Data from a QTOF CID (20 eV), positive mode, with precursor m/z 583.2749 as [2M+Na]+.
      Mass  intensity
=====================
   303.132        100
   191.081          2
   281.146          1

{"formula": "C14H20N2O4", "smiles": "Cc1noc(C)c1C(C)C(=O)NC(C)(C(=O)O)C1CC1"}
